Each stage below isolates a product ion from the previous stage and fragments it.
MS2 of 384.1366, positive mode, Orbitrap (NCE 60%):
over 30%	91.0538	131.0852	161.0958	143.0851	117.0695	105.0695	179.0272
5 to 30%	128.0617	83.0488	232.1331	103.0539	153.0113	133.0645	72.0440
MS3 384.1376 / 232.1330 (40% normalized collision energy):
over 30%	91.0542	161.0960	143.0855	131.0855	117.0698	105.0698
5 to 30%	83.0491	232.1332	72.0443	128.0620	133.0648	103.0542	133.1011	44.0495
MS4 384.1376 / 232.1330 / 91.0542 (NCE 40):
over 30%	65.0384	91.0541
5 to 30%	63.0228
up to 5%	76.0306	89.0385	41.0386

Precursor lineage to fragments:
C20H22N3O3S+, minus C6H4N2OS gives C14H18NO2+, minus C7H11NO2 gives C7H7+
Which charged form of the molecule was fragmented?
[M+H]+
Empirical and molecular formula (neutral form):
C20H21N3O3S
Proposed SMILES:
O=C(NCCn1cnc2ccsc2c1=O)C1(c2ccccc2)CCOCC1
